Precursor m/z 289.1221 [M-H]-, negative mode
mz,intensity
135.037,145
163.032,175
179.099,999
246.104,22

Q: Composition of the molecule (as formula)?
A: C13H15FN6O
Q: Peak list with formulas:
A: 179.099 C10H12FN2-; 163.032 C8H4FN2O-; 135.037 C7H4FN2-
Q: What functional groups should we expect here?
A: amide; aniline nitrogen; benzene ring; aryl fluoride
Q: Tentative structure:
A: CN1CCCN(C(=O)Cn2cnnn2)c2ccc(F)cc21
Q: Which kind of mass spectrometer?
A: Bruker timsTOF Pro 2
Q: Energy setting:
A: 20 eV
Q: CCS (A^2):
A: 167.1
